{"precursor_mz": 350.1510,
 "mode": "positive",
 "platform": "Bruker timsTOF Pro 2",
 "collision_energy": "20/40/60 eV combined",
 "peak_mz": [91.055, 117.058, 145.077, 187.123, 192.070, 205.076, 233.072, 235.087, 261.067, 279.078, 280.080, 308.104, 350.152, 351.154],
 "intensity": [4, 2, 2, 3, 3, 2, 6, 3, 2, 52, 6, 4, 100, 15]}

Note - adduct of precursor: [M+H]+
Which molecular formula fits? C20H19N3O3
For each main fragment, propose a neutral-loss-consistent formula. 308.104 C17H14N3O3+; 279.078 C16H11N2O3+; 235.087 C15H11N2O+; 233.072 C15H9N2O+; 91.055 C7H7+
Proposed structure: Cc1cccc(-n2c(N3CCCC3)nc3cc(C(=O)O)ccc3c2=O)c1
